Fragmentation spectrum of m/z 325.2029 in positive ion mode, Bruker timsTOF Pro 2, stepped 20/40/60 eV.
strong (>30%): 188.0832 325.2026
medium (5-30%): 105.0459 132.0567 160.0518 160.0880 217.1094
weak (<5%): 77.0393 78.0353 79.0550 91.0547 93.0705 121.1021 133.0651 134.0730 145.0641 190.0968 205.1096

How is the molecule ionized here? [M+H]+
Elemental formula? C19H24N4O
Precursor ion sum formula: C19H25N4O+
Assigned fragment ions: 188.0832 C10H10N3O+, 160.0880 C9H10N3+, 132.0567 C7H6N3+
In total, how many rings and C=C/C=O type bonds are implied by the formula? 10
What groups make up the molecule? amide, pyridine, pyrazole
Molecular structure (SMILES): CCn1ncc2cc(C(=O)N3CC4(CCC4)C3C3CC3)c(C)nc21
